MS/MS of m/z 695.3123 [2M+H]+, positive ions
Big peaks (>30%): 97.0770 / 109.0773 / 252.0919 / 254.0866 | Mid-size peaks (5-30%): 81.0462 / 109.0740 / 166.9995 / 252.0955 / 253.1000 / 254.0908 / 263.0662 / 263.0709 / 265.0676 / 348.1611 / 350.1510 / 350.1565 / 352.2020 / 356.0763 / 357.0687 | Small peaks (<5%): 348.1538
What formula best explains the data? C17H22ClN5O
Annotated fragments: 166.9995 C7H4ClN2O+, 109.0773 C6H9N2+, 97.0770 C5H9N2+, 81.0462 C4H5N2+
Structure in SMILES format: C(C)n1cc(CNc2ncc(C(=O)N3CCCCC3)cc2Cl)cn1
Instrument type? Bruker timsTOF Pro 2
Which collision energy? 60 eV
Collision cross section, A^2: 253.4
